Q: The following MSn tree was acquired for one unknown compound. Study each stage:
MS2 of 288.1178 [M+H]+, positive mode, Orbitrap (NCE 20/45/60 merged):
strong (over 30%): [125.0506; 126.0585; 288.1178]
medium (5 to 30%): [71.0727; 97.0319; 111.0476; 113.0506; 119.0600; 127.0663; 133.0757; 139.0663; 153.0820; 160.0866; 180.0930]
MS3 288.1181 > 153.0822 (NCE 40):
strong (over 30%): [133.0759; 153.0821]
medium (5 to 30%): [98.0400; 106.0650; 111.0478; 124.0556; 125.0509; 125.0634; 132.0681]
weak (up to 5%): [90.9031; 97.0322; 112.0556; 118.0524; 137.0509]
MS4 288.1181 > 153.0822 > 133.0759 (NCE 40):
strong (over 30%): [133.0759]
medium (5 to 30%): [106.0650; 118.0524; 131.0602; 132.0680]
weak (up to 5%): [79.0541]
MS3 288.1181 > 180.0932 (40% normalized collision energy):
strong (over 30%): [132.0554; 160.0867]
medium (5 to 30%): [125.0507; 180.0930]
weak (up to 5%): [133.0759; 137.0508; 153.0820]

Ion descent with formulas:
C12H19FN3O2S+ -(C4H9NO2S)-> C8H10FN2+ -(FH)-> C8H9N2+
C12H19FN3O2S+ -(C3H8O2S)-> C9H11FN3+
What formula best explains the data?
C12H18FN3O2S
Translate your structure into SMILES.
CCS(=O)(=O)N1CCN(c2ccncc2F)C(C)C1
